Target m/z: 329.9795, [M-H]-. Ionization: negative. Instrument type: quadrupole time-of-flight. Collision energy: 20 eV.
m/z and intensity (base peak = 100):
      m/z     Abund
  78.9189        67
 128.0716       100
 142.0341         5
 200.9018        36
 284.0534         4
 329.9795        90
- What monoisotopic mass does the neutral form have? 330.9878
- So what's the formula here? C12H14BrNO3S
- Top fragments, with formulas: 200.9018 C6H2BrOS-, 128.0716 C6H10NO2-, 78.9189 Br-
- Determine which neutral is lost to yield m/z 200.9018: C6H11NO2
- Sum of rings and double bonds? 6
- Structure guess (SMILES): O=C(O)C1CCN(C(=O)Cc2ccc(Br)s2)CC1
- What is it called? 1-[2-(5-bromothiophen-2-yl)acetyl]piperidine-4-carboxylic acid
